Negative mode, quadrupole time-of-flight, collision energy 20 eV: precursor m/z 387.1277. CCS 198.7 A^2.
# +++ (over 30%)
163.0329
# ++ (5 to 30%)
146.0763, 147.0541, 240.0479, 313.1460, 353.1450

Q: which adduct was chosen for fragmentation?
[M-H]-
What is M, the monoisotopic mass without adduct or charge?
388.1358
So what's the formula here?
C22H20N4OS
Deduce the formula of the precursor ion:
C22H19N4OS-
MS2 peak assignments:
240.0479 C14H10NOS-; 163.0329 C8H7N2S-
Which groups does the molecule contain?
amide, thioether, benzene ring, pyridine, imidazole
Predicted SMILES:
c1cnccc1-c1ccc(CNC(=O)CSc2nc3ccccc3n2C)cc1
